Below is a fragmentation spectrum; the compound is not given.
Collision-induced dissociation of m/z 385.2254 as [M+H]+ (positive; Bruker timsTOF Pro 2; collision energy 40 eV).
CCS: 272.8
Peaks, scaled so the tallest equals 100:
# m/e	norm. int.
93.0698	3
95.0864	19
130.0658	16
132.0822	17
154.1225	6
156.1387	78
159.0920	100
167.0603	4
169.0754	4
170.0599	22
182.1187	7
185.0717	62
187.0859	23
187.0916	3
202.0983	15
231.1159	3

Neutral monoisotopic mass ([M+H]+): 385.2254 - 1.0073 = 384.2181 Da
Formula: C21H28N4O3, +5.2 ppm, RDBE 10 (one of 56 candidates at 10 ppm).
Main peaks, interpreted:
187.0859 C11H11N2O+, loss of C10H18N2O2
185.0717 C11H9N2O+, loss of C10H20N2O2
170.0599 C11H8NO+, loss of C10H21N3O2
159.0920 C10H11N2+, loss of C11H18N2O3; tryptophan immonium
156.1387 C9H18NO+, loss of C12H11N3O2
Spectrum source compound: C1CCCC2(C1)CN(C(=O)C(Cc1c[nH]c3ccccc13)NC(N)=O)CCO2, C21H28N4O3.
